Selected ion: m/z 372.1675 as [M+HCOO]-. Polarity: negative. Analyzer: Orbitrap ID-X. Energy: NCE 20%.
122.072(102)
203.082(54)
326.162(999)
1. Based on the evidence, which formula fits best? C17H21N5O2
2. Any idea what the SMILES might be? C(C)(NC(=O)c1ccc2c(c1)CCN2C(C)=O)c1n[nH]c(CC)n1
3. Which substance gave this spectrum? 1-acetyl-N-[1-(5-ethyl-1H-1,2,4-triazol-3-yl)ethyl]-2,3-dihydro-1H-indole-5-carboxamide
